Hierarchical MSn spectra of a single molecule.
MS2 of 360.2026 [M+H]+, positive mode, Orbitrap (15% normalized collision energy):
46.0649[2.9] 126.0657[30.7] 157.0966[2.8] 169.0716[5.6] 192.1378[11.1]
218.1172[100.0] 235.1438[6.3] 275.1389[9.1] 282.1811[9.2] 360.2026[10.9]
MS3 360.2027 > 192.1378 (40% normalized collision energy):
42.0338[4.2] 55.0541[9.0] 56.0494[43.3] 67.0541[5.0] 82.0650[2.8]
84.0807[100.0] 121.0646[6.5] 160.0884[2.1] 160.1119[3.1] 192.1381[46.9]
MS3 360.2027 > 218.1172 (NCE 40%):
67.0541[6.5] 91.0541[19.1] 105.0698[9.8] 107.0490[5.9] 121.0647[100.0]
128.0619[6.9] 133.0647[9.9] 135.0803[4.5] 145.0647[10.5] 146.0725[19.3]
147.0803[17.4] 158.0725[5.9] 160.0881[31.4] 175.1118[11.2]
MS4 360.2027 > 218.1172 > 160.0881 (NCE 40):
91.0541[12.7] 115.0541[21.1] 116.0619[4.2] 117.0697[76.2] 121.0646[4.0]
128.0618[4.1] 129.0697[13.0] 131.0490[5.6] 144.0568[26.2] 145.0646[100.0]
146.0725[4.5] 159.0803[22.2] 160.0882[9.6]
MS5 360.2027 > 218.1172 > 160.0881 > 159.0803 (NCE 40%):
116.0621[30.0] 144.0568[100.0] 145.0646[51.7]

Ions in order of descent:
C18H26N5O3+ -(C6H8N4O2)-> C12H18NO+
C18H26N5O3+ -(C5H10N4O)-> C13H16NO2+ -(C2H4NO)-> C11H12O+ -(H)-> C11H11O+
Formula: C18H25N5O3
Smiles: COc1cccc(C2CCN(C(=O)NCc3nc(N(C)C)no3)CC2)c1
